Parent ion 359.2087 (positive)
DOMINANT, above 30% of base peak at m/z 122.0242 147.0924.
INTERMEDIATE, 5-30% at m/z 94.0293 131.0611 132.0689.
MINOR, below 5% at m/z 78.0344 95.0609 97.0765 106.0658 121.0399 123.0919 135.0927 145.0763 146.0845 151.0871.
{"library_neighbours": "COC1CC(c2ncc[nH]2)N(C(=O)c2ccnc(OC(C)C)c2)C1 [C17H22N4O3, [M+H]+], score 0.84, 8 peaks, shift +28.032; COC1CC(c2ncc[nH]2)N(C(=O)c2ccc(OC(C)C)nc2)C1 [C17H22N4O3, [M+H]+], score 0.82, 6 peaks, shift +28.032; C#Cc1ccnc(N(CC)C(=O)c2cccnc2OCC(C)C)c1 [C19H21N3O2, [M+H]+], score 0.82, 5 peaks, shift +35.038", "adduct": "[M+H]+", "neutral_mass": "358.2005", "candidate_formulas": "C14H29F3N4OS (0.0 ppm), C12H26N10OS (+0.7 ppm), C18H34Cl2F2 (+2.4 ppm), C19H26N4O3 (+2.6 ppm), C17H28F2N4S (+3.2 ppm); 43 CHNOPSFCl formulas within 10 ppm", "formula": "C19H26N4O3", "precursor_ion": "C19H27N4O3+", "fragments": "147.0924 C9H11N2+, 132.0689 C8H8N2+, 131.0611 C8H7N2+, 122.0242 C6H4NO2+, 94.0293 C5H4NO+", "rdbe": "9", "smiles": "C1C(OC)CC(c2nc(C)c(C)[nH]2)N1C(=O)c1ccc(OC(C)C)nc1", "name": "5-[(2S,4R)-2-(4,5-dimethyl-1H-imidazol-2-yl)-4-methoxypyrrolidine-1-carbonyl]-2-(propan-2-yloxy)pyridine", "instrument": "Bruker timsTOF Pro 2", "collision_energy": "60 eV", "ccs": "196.1"}
